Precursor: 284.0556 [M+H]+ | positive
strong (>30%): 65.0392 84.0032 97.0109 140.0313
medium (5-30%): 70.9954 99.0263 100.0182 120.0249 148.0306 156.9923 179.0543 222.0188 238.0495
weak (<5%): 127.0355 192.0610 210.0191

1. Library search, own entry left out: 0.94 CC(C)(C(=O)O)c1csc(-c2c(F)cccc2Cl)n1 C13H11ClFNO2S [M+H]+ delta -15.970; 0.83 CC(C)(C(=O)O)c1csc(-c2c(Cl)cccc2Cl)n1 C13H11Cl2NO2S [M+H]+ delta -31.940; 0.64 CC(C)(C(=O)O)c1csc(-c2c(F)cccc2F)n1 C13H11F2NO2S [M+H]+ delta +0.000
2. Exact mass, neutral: 283.0479
3. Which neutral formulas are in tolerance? C13H11F2NO2S (+1.7 ppm), C8H15ClN3O4P (-1.9 ppm), C8H6FN7O4 (+6.3 ppm); 40 CHNOPSFCl formulas within 10 ppm
4. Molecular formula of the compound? C13H11F2NO2S
5. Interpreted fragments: 238.0495 C12H10F2NS+; 222.0188 C11H6F2NS+; 210.0191 C10H6F2NS+
6. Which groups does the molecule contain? carboxylic acid, benzene ring, thiazole, aryl fluoride
7. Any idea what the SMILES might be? CC(C)(C(=O)O)c1csc(-c2cc(F)ccc2F)n1
8. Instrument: Bruker timsTOF Pro 2
9. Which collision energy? 60 eV
10. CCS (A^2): 156.6
